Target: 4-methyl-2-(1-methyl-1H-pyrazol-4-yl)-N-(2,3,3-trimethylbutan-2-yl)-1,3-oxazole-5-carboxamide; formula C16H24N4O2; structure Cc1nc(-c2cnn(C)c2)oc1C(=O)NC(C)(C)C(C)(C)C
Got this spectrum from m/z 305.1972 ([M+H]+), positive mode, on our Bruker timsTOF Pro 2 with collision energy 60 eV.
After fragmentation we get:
93.0450: 11; 95.0606: 27; 107.0608: 9; 108.0565: 100; 109.0401: 80; 120.0569: 11; 123.0556: 32; 134.0717: 24; 137.0714: 7; 149.0589: 7; 164.0827: 43; 207.0886: 13
CCS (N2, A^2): 182.0
